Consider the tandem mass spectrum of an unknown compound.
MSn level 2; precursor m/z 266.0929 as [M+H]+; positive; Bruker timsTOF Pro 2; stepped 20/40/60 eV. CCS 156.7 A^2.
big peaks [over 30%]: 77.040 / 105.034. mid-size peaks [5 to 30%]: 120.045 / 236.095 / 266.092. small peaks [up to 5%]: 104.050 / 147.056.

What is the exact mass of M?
265.0851
Q: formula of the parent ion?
C15H12N3O2+
Main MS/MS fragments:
120.045 C7H6NO+; 105.034 C7H5O+; 77.040 C6H5+
m/z 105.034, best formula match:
C7H5O+
Neutral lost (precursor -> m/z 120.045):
C8H6N2O
Diagnostic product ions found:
105.034 = benzoyl; 77.040 = phenyl
Best-fit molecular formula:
C15H11N3O2
What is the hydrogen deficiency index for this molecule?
12
Functional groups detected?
amide, benzene ring
Proposed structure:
O=C(Nc1nonc1-c1ccccc1)c1ccccc1
